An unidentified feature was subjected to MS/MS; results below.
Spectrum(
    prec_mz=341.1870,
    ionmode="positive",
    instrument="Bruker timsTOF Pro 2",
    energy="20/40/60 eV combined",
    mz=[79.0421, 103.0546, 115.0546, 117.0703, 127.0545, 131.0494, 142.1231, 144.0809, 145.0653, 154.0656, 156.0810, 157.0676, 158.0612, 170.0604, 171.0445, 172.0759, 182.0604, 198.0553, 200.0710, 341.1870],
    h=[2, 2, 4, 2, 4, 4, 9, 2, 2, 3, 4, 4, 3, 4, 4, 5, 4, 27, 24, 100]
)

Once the [M+H]+ adduct is accounted for, M = 341.1870 - 1.0073 = 340.1797 Da.
Exam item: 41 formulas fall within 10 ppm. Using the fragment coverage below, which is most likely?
C11H26FN6O3P +2.7 ppm, 70%
C20H24N2O3 +3.0 ppm, 94%
C10H22F2N8O3 +4.2 ppm, 82%
C15H25ClN6O +5.5 ppm, 52%
C13H29FN4OS2 +8.9 ppm, 57%
Formula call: C20H24N2O3 | +3.0 ppm | RDBE 10
So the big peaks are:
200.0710 C12H10NO2+, loss of C8H15NO
198.0553 C12H8NO2+, loss of C8H17NO
182.0604 C12H8NO+, loss of C8H17NO2
172.0759 C11H10NO+, loss of C9H15NO2
170.0604 C11H8NO+, loss of C9H17NO2
156.0810 C11H10N+, loss of C9H15NO3
142.1231 C8H16NO+, loss of C12H9NO2
Assign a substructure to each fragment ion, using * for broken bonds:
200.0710 *C(=O)c1cnccc1Oc1ccccc1
198.0553 *C(=O)c1cnccc1Oc1ccccc1
172.0759 *c1cnccc1Oc1ccccc1
170.0604 *c1cnccc1Oc1ccccc1
Structure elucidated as CC(CO)C1CCN(C(=O)c2cnccc2Oc2ccccc2)CC1; its formula is C20H24N2O3.
